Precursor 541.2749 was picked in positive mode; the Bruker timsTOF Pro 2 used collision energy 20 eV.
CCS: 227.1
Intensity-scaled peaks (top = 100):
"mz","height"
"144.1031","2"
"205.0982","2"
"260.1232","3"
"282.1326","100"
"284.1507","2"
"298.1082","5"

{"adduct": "[2M+Na]+", "neutral_mass": "259.1433", "formula": "C13H17N5O", "precursor_ion": "C26H34N10NaO2+", "fragments": "282.1326 C13H17N5NaO+", "rdbe": "8"}
